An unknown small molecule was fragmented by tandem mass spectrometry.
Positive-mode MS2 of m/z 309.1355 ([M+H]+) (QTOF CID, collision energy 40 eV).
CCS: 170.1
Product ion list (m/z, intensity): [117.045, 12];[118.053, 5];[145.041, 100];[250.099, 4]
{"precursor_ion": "C17H17N4O2+", "formula": "C17H16N4O2", "groups": "amide, benzene ring, pyridine, imidazole", "smiles": "c1cn2cc(C(=O)Nc3ccc(CNC(C)=O)cc3)ccc2n1"}
